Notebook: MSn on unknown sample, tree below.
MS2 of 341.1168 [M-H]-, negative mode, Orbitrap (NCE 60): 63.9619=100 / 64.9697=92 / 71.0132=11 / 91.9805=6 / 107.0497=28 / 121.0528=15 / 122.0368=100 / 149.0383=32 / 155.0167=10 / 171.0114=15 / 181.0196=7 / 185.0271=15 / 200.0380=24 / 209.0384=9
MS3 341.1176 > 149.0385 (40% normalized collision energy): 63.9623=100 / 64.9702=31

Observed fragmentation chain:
C15H21N2O5S- -(C11H12O3)-> C4H9N2O2S-
Composition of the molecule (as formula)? C15H22N2O5S. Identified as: 3-[4-(2-methoxy-5-methylphenyl)sulfonylpiperazin-1-yl]propanoic acid. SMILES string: COc1ccc(C)cc1S(=O)(=O)N1CCN(CCC(=O)O)CC1.
